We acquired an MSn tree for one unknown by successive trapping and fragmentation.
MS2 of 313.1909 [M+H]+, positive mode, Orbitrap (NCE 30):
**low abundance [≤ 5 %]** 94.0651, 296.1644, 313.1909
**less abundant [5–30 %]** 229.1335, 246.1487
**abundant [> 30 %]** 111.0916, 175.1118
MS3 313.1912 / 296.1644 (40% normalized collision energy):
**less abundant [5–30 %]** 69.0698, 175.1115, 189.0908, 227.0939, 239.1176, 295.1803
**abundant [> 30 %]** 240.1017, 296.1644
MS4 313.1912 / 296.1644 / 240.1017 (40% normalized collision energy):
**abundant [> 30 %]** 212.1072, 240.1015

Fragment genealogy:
C19H25N2O2+, minus H3N gives C19H22NO2+, minus C4H8 gives C15H14NO2+
- What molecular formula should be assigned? C19H24N2O2
- Structure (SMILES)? c12ccc(CC(=O)NCCn3cccc3)cc1CCC(C)(C)O2
